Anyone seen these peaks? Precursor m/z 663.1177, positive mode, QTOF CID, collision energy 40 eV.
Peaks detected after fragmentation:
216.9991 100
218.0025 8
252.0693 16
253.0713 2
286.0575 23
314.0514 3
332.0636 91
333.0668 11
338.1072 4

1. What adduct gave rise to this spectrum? [2M+H]+
2. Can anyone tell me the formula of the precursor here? C26H35N2O10S4+
3. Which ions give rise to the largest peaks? 314.0514 C13H16NO4S2+; 286.0575 C12H16NO3S2+; 252.0693 C12H14NO3S+; 216.9991 C8H9O3S2+
4. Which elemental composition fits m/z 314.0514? C13H16NO4S2+
5. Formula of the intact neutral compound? C13H17NO5S2
6. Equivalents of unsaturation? 6
7. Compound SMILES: Cc1sc(C(=O)N2CCCC2C(=O)O)cc1CS(C)(=O)=O
8. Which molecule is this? 1-[4-(methanesulfonylmethyl)-5-methylthiophene-2-carbonyl]pyrrolidine-2-carboxylic acid
